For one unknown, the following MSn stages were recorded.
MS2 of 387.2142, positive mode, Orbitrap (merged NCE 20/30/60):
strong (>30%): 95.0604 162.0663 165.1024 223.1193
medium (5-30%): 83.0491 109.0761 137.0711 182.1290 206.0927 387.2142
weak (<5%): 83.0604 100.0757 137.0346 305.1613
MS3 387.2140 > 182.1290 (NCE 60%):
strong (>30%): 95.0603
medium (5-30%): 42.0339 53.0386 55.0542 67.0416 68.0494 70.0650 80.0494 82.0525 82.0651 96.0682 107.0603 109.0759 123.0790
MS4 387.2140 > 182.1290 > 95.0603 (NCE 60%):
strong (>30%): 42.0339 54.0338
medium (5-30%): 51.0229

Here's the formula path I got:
C19H27N6O3+ -(C10H11N3O2)-> C9H16N3O+ -(C4H9NO)-> C5H7N2+
{"adduct": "[M+H]+", "formula": "C19H26N6O3", "smiles": "c1nc(N2CCOCC2)ccc1NC(=O)NC1CCCOC1c1cnn(C)c1"}
